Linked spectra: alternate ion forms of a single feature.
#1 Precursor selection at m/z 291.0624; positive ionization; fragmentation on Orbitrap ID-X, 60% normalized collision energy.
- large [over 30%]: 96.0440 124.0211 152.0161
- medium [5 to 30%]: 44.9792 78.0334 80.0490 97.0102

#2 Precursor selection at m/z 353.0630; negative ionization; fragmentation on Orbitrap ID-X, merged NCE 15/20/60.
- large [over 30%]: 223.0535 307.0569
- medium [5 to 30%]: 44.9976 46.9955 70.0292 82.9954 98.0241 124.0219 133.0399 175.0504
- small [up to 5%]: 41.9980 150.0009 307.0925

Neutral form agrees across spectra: 308.0657 from 291.0624 as [M+H-H2O]+, 308.0648 from 353.0630 as [M+HCOO]-.
What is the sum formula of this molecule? C14H16N2O2S2
For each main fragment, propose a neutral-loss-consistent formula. from the [M+H-H2O]+ precursor, 152.0161 C7H6NOS+, 124.0211 C6H6NS+, 97.0102 C5H5S+, 80.0490 C5H6N+, 78.0334 C5H4N+
What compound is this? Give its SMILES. CSc1ncccc1C(=O)NCC(C)(O)c1cccs1
